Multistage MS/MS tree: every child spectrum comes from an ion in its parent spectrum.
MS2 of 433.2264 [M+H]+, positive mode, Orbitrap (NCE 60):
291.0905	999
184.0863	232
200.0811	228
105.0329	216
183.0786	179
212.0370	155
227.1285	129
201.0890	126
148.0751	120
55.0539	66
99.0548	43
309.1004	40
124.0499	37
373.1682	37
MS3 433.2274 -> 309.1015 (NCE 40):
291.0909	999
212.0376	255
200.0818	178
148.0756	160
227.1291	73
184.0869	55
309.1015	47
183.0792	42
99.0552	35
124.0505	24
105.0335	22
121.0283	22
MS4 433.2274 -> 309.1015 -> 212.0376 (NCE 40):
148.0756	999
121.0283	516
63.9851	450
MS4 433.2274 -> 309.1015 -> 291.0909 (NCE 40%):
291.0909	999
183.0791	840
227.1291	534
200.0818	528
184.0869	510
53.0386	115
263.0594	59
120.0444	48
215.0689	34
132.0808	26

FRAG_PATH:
C22H33N4O3S+ -(C9H16)-> C13H17N4O3S+ -(C4H7N3)-> C9H10NO3S+
C22H33N4O3S+ -(C9H16)-> C13H17N4O3S+ -(H2O)-> C13H15N4O2S+
FORMULA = C22H32N4O3S
SMILES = c1(S(=O)(=O)N(CC)C2CCCCC2)ccc(C(=O)Nc2cc(C)nn2C(C)C)cc1
